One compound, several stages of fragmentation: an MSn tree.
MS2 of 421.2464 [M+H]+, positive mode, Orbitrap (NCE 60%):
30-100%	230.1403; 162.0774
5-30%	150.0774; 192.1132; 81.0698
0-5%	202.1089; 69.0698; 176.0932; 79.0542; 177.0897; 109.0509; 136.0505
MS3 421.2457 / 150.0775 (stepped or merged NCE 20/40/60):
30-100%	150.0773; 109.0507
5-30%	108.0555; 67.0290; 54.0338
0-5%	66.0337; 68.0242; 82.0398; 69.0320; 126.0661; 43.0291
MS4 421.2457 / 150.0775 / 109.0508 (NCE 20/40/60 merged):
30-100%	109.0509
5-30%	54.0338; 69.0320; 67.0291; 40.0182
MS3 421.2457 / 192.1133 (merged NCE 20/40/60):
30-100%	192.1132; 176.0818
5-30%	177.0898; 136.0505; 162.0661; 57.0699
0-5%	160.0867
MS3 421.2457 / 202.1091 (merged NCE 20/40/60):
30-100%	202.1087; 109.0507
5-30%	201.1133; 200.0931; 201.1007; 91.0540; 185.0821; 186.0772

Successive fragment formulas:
C22H29N8O+, minus C16H21N3O gives C6H8N5+, minus C2H3N gives C4H5N4+
C22H29N8O+, minus C12H15N5 gives C10H14N3O+
C22H29N8O+, minus C12H17N3O gives C10H12N5+
Suggest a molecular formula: C22H28N8O. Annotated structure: Cc1cc(N2CCC(COc3ccc4nc(C(C)(C)C)cn4n3)CC2)n2ncnc2n1.
